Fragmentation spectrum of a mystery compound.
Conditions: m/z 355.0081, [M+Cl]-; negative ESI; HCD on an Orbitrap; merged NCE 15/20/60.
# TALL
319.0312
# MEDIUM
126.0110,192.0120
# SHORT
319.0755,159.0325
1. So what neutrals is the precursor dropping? ClH (hydrogen chloride) to 319.0312
2. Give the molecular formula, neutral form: C15H13ClN2O2S
3. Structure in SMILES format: S=C(NCc1ccc2c(c1)OCO2)Nc1ccc(Cl)cc1
